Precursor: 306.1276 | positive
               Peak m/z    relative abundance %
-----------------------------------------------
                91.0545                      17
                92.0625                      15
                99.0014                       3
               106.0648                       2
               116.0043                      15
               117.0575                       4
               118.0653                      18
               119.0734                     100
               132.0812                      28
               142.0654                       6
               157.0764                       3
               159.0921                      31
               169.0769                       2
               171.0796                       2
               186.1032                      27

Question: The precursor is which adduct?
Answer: [M+H-H2O]+
Question: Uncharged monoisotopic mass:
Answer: 323.1304
Question: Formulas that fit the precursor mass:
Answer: C15H21N3O3S (+1.6 ppm), C14H24Cl2FN3 (-6.9 ppm), C16H22NO4P (+6.9 ppm); 42 CHNOPSFCl formulas within 10 ppm
Question: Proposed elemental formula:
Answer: C15H21N3O3S
Question: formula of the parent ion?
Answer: C15H20N3O2S+
Question: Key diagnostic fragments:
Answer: 91.0545 = benzyl/tropylium
Question: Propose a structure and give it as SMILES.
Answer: C(O)c1ccc(C)c(NS(=O)(=O)c2cn(C(C)CC)cn2)c1
Question: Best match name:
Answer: 1-(butan-2-yl)-N-[5-(hydroxymethyl)-2-methylphenyl]-1H-imidazole-4-sulfonamide
Question: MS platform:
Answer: Bruker timsTOF Pro 2
Question: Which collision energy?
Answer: 40 eV
Question: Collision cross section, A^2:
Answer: 170.8
